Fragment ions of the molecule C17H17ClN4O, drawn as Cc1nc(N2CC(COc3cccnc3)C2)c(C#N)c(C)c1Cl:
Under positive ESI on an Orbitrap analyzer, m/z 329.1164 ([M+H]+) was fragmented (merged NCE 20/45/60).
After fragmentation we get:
mz = 41.039, 68.049, 96.044, 133.052, 136.075, 138.010, 146.060, 148.075, 165.021, 167.037, 183.032, 194.048, 205.053, 207.068, 217.053, 234.079, 329.116
relative abundance = 2.3, 2.2, 28.4, 9.1, 5.6, 2.4, 2.0, 12.3, 2.1, 2.0, 12.4, 17.5, 3.5, 2.5, 8.5, 21.8, 100.0
annotation = C3H5+, C4H6N+, C5H6NO+, -, C8H10NO+, C7H5ClN+, C9H8NO+, C9H10NO+, C8H6ClN2+, C8H8ClN2+, -, C9H9ClN3+, C11H10ClN2+, C11H12ClN2+, C12H10ClN2+, C12H13ClN3+, C17H18ClN4O+
